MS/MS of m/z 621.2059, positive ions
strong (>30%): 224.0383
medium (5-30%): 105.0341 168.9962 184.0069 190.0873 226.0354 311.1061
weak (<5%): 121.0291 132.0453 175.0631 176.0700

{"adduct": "[2M+H]+", "formula": "C14H18N2O4S", "precursor_ion": "C28H37N4O8S2+", "groups": "amide, methoxy, sulfonamide, benzene ring", "smiles": "C=CCNS(=O)(=O)c1cccc(C(=O)N2CC(OC)C2)c1", "name": "3-(3-methoxyazetidine-1-carbonyl)-N-(prop-2-en-1-yl)benzene-1-sulfonamide", "instrument": "Bruker timsTOF Pro 2", "collision_energy": "60 eV", "ccs": "238.3"}
